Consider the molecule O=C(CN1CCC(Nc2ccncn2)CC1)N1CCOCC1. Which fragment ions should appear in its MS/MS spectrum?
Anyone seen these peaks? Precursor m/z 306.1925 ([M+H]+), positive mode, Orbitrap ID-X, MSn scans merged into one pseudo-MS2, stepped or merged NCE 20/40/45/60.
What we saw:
42.034 159 C2H4N+
44.049 32 C2H6N+
52.018 55 C3H2N+
53.038 96 C4H5+
54.034 37 C3H4N+
68.049 34 C4H6N+
69.045 25 C3H5N2+
69.070 25 C5H9+
79.029 65 C4H3N2+
95.060 127 C5H7N2+
96.055 84 C4H6N3+
96.081 460 C6H10N+
98.096 36 C6H12N+
100.075 164 C5H10NO+
133.063 43 C7H7N3+
148.087 527 C8H10N3+
157.097 28 C7H13N2O2+
191.129 102 C10H15N4+
211.144 76 C11H19N2O2+
306.192 999 C15H24N5O2+
